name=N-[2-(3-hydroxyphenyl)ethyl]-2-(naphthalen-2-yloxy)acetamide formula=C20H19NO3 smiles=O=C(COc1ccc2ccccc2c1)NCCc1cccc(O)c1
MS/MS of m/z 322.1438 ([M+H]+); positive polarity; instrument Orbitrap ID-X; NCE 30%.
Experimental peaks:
> 30 %:
121.0647 [C8H9O+],150.0913 [C9H12NO+],157.0647 [C11H9O+]
5–30 %:
120.0569 [C8H8O+],129.0698 [C10H9+],144.0570 [C10H8O+],185.0597 [C12H9O2+]
